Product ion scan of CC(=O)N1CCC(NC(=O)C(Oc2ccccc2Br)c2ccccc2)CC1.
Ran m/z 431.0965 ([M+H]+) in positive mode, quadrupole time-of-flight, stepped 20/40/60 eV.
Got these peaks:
80.050	51
82.066	999
84.081	497
91.055	161
106.066	57
118.042	37
124.076	942
126.092	866
134.060	29
143.118	54
146.097	389
217.134	252
231.150	206
259.145	601
260.991	39
431.097	157
